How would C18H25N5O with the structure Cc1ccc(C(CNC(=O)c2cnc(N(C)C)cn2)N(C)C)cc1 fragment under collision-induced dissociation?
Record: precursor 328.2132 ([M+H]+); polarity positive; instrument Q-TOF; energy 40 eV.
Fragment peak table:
tall [over 30%]: 95.0609,122.0721,150.0671. medium [5 to 30%]: 80.0375. short [up to 5%]: 140.0827.
CCS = 185.5
